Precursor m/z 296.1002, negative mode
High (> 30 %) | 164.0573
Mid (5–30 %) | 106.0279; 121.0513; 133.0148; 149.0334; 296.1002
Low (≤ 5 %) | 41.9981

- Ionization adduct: [M-H]-
- Which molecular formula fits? C11H15N5O5
- Assign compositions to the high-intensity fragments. 164.0573 C6H6N5O-, 121.0513 C4H9O4-, 106.0279 C4H2N4-, 41.9981 CNO-
- What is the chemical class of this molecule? Purine nucleosides
- Assign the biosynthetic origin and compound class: Carbohydrates > Nucleosides > Purine nucleos(t)ides
- Structure, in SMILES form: CNc1nc(=O)c2ncn(C3OC(CO)C(O)C3O)c2[nH]1
- Title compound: N2-methyl-guanosine
- Which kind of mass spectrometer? Orbitrap ID-X
- Which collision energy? stepped or merged NCE 20/30/60
